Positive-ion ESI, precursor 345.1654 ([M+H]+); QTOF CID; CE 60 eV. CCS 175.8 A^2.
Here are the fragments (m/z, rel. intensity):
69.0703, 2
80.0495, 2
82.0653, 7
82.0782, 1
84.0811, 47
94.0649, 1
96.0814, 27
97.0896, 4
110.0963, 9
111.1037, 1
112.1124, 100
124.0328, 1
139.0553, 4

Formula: C16H25FN2O3S
Groups: methoxy; tertiary amine; sulfonamide; benzene ring; piperidine; aryl fluoride
Smiles: C1CN(CC)CCC1N(C)S(=O)(=O)c1ccc(OC)c(F)c1C
